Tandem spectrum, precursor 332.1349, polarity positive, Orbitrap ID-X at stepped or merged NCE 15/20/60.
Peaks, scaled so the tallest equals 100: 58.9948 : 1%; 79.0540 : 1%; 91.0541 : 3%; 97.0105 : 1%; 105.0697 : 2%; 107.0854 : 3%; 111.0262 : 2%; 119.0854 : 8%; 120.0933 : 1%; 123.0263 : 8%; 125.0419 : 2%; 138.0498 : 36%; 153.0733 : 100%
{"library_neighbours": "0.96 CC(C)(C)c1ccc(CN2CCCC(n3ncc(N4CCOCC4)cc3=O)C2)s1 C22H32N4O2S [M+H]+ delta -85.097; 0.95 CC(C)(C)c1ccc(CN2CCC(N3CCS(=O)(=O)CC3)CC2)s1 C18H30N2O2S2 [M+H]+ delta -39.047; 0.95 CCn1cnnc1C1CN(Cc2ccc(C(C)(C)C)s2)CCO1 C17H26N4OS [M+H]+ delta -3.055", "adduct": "[M+H]+", "candidate_formulas": "C15H25NO3S2 (+0.1 ppm), C11H22FNO9 (-0.7 ppm), C16H18FN5S (+2.8 ppm), C12H23F2NO5S (+3.4 ppm); 26 CHNOPSFCl formulas within 5 ppm", "formula": "C15H25NO3S2", "fragments": "153.0733 C9H13S+, 138.0498 C8H10S+, 123.0263 C7H7S+", "smiles": "CC(C)(C)c1ccc(CNCC2(O)CCS(=O)(=O)CC2)s1"}
